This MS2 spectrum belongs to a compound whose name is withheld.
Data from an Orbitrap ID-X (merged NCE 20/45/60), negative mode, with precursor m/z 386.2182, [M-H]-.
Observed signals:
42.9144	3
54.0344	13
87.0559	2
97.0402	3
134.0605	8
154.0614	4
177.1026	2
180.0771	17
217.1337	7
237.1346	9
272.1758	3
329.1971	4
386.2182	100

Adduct [M-H]- -> M = 386.2182 + 1.0073 = 387.2255 Da
Searched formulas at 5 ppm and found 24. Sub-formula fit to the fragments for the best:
C14H30N9O2P -1.4 ppm, 97%
C15H30ClN9O -1.8 ppm, 68%
C20H29N5O3 -4.0 ppm, 97%
Parsimony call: C20H29N5O3 (-4.0 ppm, RDBE 9) beats C14H30N9O2P, which covers the fragments equally but needs more heteroatom kinds.
Annotated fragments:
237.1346 C11H17N4O2-, loss of C9H11NO
217.1337 C13H17N2O-, loss of C7H11N3O2
180.0771 C8H10N3O2-, loss of C12H18N2O
134.0605 C8H8NO-, loss of C12H20N4O2
54.0344 C3H4N-, loss of C17H24N4O3
Product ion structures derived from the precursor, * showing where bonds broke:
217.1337 *CCN1CCN(c2ccccc2OC)CC1
180.0771 *CCNc1cc(=O)n(C)c(=O)n1C
54.0344 *CCCN*
The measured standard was urapidil (C20H29N5O3), SMILES COc1ccccc1N1CCN(CCCNc2cc(=O)n(C)c(=O)n2C)CC1.
Which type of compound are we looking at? Piperazines
